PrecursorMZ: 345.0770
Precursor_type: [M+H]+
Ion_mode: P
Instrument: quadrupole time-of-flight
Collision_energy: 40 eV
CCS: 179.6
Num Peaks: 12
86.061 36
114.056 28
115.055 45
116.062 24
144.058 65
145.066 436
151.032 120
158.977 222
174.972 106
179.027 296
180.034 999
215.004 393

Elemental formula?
C15H18Cl2N2O3
Can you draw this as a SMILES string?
CC(=O)NC(C)C(=O)NC1CCCOc2c1ccc(Cl)c2Cl
